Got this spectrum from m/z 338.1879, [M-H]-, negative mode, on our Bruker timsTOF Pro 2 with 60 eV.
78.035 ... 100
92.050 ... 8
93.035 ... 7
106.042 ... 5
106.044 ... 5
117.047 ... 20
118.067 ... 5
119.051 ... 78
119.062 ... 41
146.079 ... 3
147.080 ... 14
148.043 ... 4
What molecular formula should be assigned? C20H25N3O2. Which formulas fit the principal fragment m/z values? 119.062 C7H7N2-; 119.051 C8H7O-; 78.035 C5H4N-. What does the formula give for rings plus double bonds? 10. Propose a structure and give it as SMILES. CC(CCc1ccc(O)cc1)NC(=O)N1CCCC1c1ccncc1.
